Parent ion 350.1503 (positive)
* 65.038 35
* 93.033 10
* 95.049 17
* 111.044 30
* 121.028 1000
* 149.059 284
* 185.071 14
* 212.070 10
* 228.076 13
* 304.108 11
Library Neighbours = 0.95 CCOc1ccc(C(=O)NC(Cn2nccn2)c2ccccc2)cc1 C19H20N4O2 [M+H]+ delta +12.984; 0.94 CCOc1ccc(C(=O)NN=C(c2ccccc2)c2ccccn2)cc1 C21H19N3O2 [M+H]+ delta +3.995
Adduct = [M+H]+
Neutral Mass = 349.1426
Candidate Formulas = C13H19N9OS (-0.9 ppm), C20H19N3O3 (+1.1 ppm), C12H20F5N3O3 (+1.5 ppm), C14H20N7O2P (+4.0 ppm); 33 CHNOPSFCl formulas within 5 ppm
Formula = C20H19N3O3
Fragments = 149.059 C9H9O2+, 121.028 C7H5O2+, 65.038 C5H5+
Groups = amide; benzene ring
Smiles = CCOc1ccc(C(=O)Nc2ccc(Oc3ccc(C)nn3)cc2)cc1
Instrument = Orbitrap ID-X
Collision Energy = NCE 60%
